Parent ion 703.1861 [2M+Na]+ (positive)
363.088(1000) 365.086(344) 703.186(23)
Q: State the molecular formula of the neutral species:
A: C19H17ClN2O2
Q: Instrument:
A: Bruker timsTOF Pro 2
Q: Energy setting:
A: 20 eV
Q: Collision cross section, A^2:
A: 276.7
